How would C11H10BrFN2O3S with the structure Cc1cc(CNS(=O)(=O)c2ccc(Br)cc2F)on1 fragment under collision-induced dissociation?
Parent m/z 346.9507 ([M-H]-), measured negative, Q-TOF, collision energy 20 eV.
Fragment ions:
strong (>30%): 218.9123 [C6H4BrO2S-] 251.9133 [C6H4BrFNO2S-] 346.9499 [C11H9BrFN2O3S-]
medium (5-30%): 172.9403 [C6H3BrF-] 236.9028 [C6H3BrFO2S-]
weak (<5%): 78.9186 [Br-] 231.9081
